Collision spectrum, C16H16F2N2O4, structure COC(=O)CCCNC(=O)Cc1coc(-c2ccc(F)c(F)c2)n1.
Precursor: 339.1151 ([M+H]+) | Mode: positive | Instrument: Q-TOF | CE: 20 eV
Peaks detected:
strong (>30%): 222.0369 [C11H6F2NO2+] 307.0892 [C15H13F2N2O3+] 339.1158 [C16H17F2N2O4+]
medium (5-30%): 86.0604 [C4H8NO+] 101.0605 [C5H9O2+]
weak (<5%): 118.0871 [C5H12NO2+] 194.0419 [C10H6F2NO+] 221.0534 [C11H7F2N2O+]
CCS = 178.5
